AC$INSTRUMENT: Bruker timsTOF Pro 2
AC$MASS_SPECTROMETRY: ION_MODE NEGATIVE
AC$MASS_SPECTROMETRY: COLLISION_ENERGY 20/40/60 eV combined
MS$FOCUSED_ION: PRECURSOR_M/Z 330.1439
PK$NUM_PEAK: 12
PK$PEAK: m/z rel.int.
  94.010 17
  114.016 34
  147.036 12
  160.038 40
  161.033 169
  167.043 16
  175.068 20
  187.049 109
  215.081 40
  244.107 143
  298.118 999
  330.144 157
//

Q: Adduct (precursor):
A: [M-H]-
Q: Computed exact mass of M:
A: 331.1508
Q: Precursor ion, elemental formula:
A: C15H19F3N3O2-
Q: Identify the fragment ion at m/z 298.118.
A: C14H15F3N3O-
Q: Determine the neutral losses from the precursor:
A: CH4O (methanol) to 298.118
Q: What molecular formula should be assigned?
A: C15H20F3N3O2
Q: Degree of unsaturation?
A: 6
Q: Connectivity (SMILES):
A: C(F)(F)(F)c1ccc(NC2CCN(C(=O)CCOC)CC2)nc1
